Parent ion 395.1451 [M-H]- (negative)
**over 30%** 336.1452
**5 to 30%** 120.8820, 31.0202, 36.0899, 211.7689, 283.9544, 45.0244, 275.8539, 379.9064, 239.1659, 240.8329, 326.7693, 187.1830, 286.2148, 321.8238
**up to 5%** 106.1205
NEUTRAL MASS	396.1519
CANDIDATE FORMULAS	C19H25FN2O4S (+1.2 ppm), C13H29N6O2PS2 (-1.8 ppm), C15H27F2N4O2PS (-9.2 ppm); 132 CHNOPSFCl formulas within 10 ppm
FORMULA	C19H25FN2O4S
FRAGMENTS	31.0202 CH3O-
GROUPS	amide; sulfone; benzene ring; piperidine; aryl fluoride
SMILES	O=C(CS(=O)(=O)C1CCCC1)NC1CCN(C(=O)c2ccccc2F)CC1
INSTRUMENT	Bruker timsTOF Pro 2
COLLISION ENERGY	40 eV
CCS	215.1
